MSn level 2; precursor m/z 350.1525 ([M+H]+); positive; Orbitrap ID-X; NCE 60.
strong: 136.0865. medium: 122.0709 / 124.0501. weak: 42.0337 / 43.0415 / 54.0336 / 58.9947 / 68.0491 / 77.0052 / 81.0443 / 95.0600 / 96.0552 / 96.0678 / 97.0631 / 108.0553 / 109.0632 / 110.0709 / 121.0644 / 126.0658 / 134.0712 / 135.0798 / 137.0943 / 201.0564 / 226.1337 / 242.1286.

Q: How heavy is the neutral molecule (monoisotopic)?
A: 349.1460
Q: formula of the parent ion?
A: C17H24N3O3S+
Q: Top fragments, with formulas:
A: 136.0865 C7H10N3+, 124.0501 C5H6N3O+, 122.0709 C6H8N3+
Q: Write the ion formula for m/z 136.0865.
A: C7H10N3+
Q: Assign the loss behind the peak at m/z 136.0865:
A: C10H14O3S
Q: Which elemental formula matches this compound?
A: C17H23N3O3S
Q: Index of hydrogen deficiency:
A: 8
Q: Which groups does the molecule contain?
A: benzene ring
Q: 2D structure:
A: Cc1ccc(C(C)C)c(OCc2nnc3n2CCS(=O)(=O)CC3)c1
